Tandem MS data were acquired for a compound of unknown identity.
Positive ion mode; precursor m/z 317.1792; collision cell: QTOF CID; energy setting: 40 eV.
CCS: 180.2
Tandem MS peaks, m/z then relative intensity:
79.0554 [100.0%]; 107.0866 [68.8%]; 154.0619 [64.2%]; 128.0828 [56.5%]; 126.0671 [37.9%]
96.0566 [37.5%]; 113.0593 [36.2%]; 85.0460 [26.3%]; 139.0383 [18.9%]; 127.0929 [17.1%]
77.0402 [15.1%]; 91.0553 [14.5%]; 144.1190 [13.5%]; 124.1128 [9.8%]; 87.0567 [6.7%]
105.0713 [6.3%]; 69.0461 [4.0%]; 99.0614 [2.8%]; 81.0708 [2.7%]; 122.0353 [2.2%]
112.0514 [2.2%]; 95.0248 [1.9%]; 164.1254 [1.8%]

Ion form [M+H]+; neutral M computed as 317.1792 - 1.0073 = 316.1719.
22 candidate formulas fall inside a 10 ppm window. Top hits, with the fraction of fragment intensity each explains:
C14H22F2N4O2 +2.7 ppm, 100%
C16H28O4S +3.5 ppm, 85%
C14H25FN4OS -4.4 ppm, 85%
C17H21FN4O +6.3 ppm, 84%
C13H24N4O5 -8.7 ppm, 88%
m/z 85.0460 unexplained by C13H24N4O5; explained by C14H22F2N4O2 as C5H6F+.
Formula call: C14H22F2N4O2 | +2.7 ppm | RDBE 5
Consistent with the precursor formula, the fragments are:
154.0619 C6H8N3O2+, loss of C8H15F2N
144.1190 C8H15FN+, loss of C6H8FN3O2
139.0383 C5H5N3O2+, loss of C9H18F2N
128.0828 C5H10N3O+, loss of C9H13F2NO
127.0929 C8H12F+, loss of C6H11FN4O2
124.1128 C8H14N+, loss of C6H9F2N3O2
85.0460 C5H6F+, loss of C9H17FN4O2
Putative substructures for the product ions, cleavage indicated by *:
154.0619 *C(=O)Nc1cn(C)nc1OC
128.0828 *Nc1cn(C)nc1OC
Verdict: 1-[2-(4,4-difluorocyclohexyl)ethyl]-3-(3-methoxy-1-methyl-1H-pyrazol-4-yl)urea, formula C14H22F2N4O2, SMILES COc1nn(C)cc1NC(=O)NCCC1CCC(F)(F)CC1.
